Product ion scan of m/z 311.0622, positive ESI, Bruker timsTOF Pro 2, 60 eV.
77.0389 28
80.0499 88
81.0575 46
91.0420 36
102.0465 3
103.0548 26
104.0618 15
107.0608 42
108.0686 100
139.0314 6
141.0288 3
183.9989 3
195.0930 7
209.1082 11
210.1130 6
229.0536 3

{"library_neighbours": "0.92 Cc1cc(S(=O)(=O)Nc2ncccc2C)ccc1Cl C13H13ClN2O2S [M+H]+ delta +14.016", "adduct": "[M+H]+", "candidate_formulas": "C14H15ClN2O2S (+2.1 ppm), C14H9F3N2O3 (-5.2 ppm), C9H15N2O8P (-5.4 ppm); 84 CHNOPSFCl formulas within 10 ppm", "formula": "C14H15ClN2O2S", "fragments": "139.0314 C8H8Cl+, 108.0686 C6H8N2+, 107.0608 C6H7N2+, 104.0618 C8H8+, 103.0548 C8H7+, 91.0420 C6H5N+, 80.0499 C5H6N+, 77.0389 C6H5+", "diagnostic_ions": "77.0389 = phenyl", "smiles": "Cc1cc(S(=O)(=O)Nc2ncccc2C)c(C)cc1Cl"}
